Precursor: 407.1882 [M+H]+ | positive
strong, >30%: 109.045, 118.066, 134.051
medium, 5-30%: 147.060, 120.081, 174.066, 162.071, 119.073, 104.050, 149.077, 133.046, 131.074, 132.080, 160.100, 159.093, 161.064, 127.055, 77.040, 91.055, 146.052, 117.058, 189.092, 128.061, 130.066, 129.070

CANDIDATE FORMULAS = C23H23FN4O2 (+1.0 ppm), C17H30F4O4S (+2.0 ppm), C22H28ClFN2O2 (-3.5 ppm), C15H24F2N6O5 (+8.1 ppm); 126 CHNOPSFCl formulas within 10 ppm
FORMULA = C23H23FN4O2
PRECURSOR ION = C23H24FN4O2+
FRAGMENTS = 174.066 C9H8N3O+; 160.100 C10H12N2+; 149.077 C10H10F+; 147.060 C10H8F+; 134.051 C9H7F+; 133.046 C9H6F+; 132.080 C9H10N+; 109.045 C7H6F+
SMILES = Cc1ccc(F)cc1C1(c2noc(C(=O)N3CCN(c4ccccc4)CC3)n2)CC1
INSTRUMENT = Bruker timsTOF Pro 2
COLLISION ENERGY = 60 eV
CCS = 195.2
